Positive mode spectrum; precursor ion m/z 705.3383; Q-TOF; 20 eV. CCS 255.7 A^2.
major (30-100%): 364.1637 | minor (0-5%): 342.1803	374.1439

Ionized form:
[2M+Na]+
Based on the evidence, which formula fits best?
C19H23N3O3
Looking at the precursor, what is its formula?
C38H46N6NaO6+
